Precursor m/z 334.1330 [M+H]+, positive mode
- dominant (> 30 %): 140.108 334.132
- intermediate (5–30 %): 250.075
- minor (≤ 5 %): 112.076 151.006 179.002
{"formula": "C17H20ClN3O2", "fragments": "250.075 C12H13ClN3O+; 151.006 C7H4ClN2+; 140.108 C8H14NO+; 112.076 C6H10NO+", "smiles": "N#Cc1ccc(NC(=O)CCN2CCOCC3(CC3)C2)cc1Cl", "instrument": "Bruker timsTOF Pro 2", "collision_energy": "20/40/60 eV combined"}
